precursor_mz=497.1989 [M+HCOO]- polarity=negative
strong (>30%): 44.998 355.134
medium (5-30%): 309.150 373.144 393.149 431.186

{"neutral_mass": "452.2010", "candidate_formulas": "C18H32N2O11 (+0.2 ppm), C24H30F2O6 (-0.8 ppm), C23H34ClN2O3P (+2.5 ppm); 97 CHNOPSFCl formulas within 5 ppm", "formula": "C24H30F2O6", "fragments": "431.186 C24H28FO6-", "smiles": "C1=CC2(C)C(=CC1=O)C(F)CC1C3CC4OC(C)(C)OC4(C(=O)CO)C3(C)CC(O)C12F", "name": "Fluocinolone acetonide", "instrument": "Orbitrap ID-X", "collision_energy": "NCE 30"}
